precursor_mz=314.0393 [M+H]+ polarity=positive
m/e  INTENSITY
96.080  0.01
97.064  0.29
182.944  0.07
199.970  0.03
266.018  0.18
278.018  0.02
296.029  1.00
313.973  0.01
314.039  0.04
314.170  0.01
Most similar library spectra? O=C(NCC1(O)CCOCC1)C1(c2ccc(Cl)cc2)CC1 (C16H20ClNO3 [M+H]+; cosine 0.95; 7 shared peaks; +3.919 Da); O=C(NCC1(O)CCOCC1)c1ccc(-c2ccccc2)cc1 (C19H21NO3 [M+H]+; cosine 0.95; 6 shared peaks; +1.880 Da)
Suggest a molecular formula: C13H16BrNO3
Annotate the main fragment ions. 296.029 C13H15BrNO2+, 266.018 C12H13BrNO+, 182.944 C7H4BrO+, 97.064 C6H9O+
Neutral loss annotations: H2O (water) to 296.029
Enter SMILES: O=C(NCC1(O)CCOCC1)c1cccc(Br)c1
Instrument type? Orbitrap ID-X
Collision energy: NCE 15%
